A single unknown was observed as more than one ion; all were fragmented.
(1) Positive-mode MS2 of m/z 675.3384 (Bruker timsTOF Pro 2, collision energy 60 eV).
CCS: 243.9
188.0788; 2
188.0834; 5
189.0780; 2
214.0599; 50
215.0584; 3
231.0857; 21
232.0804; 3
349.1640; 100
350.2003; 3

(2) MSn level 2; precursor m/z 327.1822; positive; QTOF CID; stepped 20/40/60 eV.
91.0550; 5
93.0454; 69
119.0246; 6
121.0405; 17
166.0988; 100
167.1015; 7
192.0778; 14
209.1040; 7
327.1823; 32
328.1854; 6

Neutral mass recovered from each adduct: 326.1746 from 675.3384 as [2M+Na]+; 326.1749 from 327.1822 as [M+H]+.
Q: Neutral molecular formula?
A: C18H22N4O2
Q: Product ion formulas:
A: from the [2M+Na]+ precursor, 349.1640 C18H22N4NaO2+, 231.0857 C9H12N4NaO2+, 214.0599 C9H9N3NaO2+, 188.0834 C10H10N3O+
Q: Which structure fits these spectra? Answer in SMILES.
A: CN(C)C(=O)c1cc(NC(=O)NC(C)(C)c2ccccc2)ccn1
